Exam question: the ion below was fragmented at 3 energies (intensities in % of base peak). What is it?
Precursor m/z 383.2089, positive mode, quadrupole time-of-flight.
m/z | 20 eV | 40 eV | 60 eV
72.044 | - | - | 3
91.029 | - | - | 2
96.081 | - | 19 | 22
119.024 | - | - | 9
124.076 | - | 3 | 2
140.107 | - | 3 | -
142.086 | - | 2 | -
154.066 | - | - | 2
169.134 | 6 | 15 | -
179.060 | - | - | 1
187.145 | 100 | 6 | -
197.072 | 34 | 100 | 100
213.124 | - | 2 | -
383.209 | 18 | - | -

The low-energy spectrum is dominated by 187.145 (C9H19N2O2+), the high-energy spectrum by 197.072 (C12H9N2O+).
Q: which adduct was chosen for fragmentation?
[M+H]+
Major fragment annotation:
197.072 C12H9N2O+, 187.145 C9H19N2O2+, 169.134 C9H17N2O+, 96.081 C6H10N+
Deduce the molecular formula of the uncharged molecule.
C21H26N4O3
What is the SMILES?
CN(C)C(=O)CC1(O)CCCN(C(=O)Nc2ccnc(-c3ccccc3)c2)C1
